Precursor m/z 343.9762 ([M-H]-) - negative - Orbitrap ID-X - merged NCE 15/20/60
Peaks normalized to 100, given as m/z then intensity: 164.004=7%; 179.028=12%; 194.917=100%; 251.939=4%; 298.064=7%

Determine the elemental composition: C13H10Cl3N3O2
Predicted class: Phenol ethers
What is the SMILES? C(=NNC(=O)COc1c(Cl)cc(Cl)cc1Cl)c1ccc[nH]1
